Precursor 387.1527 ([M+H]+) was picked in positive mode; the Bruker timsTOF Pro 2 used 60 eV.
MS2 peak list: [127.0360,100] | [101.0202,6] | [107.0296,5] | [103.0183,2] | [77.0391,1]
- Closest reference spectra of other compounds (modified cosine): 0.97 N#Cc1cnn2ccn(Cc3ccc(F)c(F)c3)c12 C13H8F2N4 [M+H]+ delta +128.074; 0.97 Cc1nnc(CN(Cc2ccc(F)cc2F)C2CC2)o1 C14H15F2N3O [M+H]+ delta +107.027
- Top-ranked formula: C21H20F2N2O3
- Formula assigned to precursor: C21H21F2N2O3+
- Major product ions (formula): 127.0360 C7H5F2+; 107.0296 C7H4F+
- What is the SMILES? CCCCN1C(=O)c2ccc(C(=O)N(C)Cc3ccc(F)cc3F)cc2C1=O
- Identity: 2-butyl-N-[(2,4-difluorophenyl)methyl]-N-methyl-1,3-dioxo-2,3-dihydro-1H-isoindole-5-carboxamide
